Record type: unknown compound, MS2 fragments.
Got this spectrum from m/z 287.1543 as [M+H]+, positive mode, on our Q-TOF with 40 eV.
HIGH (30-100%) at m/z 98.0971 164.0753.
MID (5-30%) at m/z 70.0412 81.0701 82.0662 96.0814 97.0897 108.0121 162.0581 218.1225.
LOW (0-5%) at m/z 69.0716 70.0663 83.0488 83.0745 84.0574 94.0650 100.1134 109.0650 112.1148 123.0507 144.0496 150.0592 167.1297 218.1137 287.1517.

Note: [M+H]+ assumed; M = 287.1543 - 1.0073 = 286.1470 Da.
Filtering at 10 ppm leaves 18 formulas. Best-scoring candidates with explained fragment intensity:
C10H16F2N8 +1.5 ppm, 98%
C12H22N4O2S +2.4 ppm, 98%
C17H19FN2O -3.9 ppm, 98%
C14H20F2N2O2 -7.9 ppm, 92%
C13H23N2O3P +8.4 ppm, 94%
No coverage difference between C12H22N4O2S and C10H16F2N8 was observed; formula = C12H22N4O2S (+2.4 ppm, RDBE 4).
Given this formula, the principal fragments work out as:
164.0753 C6H14NO2S+, loss of C6H9N3
162.0581 C6H12NO2S+, loss of C6H11N3
98.0971 C6H12N+, loss of C6H11N3O2S
97.0897 C6H11N+, loss of C6H12N3O2S
96.0814 C6H10N+, loss of C6H13N3O2S
Compound: CCCCS(=O)(=O)N1CCCC(Cn2cncn2)C1; Formula: C12H22N4O2S
